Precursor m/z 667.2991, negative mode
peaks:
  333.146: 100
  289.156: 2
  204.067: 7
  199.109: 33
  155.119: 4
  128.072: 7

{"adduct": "[2M-H]-", "neutral_mass": "334.1529", "formula": "C17H22N2O5", "fragments": "333.146 C17H21N2O5-; 204.067 C11H10NO3-; 199.109 C9H15N2O3-; 155.119 C8H15N2O-; 128.072 C6H10NO2-", "groups": "carboxylic acid, amide, phenol, benzene ring, piperidine", "smiles": "CN(CC(=O)N1CCCC(C(=O)O)C1)C(=O)Cc1ccc(O)cc1", "instrument": "Bruker timsTOF Pro 2", "collision_energy": "20/40/60 eV combined", "ccs": "249.6"}
